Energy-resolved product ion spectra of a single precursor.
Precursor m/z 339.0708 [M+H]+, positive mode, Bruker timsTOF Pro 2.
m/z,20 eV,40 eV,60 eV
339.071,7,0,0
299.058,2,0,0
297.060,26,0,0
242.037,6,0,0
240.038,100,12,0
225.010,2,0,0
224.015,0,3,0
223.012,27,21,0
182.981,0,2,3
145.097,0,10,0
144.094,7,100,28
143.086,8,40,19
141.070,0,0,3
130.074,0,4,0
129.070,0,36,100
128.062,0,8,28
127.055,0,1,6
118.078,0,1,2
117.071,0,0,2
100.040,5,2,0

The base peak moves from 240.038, C11H15BrN+, at the lowest energy to 129.070, C10H9+, at the highest.
{"fragments": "297.060 C13H18BrN2O+, 240.038 C11H15BrN+, 223.012 C11H12Br+, 144.094 C11H12+, 143.086 C11H11+, 129.070 C10H9+, 128.062 C10H8+", "formula": "C15H19BrN2O2", "smiles": "CC(=O)NCC(=O)N1CCCC1c1ccc(Br)c(C)c1"}
